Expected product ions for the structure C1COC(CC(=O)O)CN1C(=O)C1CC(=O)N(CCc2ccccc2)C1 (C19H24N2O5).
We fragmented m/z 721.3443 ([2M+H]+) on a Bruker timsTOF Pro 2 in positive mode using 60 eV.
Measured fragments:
105.0708|333 [C8H9+];134.0967|1000 [C9H12N+];151.0748|55 [C9H11O2+];228.0889|269 [C10H14NO5+]
Collision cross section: 258.2
